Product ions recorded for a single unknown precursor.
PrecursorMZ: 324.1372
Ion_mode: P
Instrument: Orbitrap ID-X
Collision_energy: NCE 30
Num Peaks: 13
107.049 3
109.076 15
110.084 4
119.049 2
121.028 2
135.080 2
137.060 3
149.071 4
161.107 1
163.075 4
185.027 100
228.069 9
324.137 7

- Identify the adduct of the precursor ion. [M+H]+
- Which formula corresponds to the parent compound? C15H21N3O3S
- Best-matching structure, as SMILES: CN(Cc1cnn(C)c1C)S(=O)(=O)c1ccc(OCC)cc1
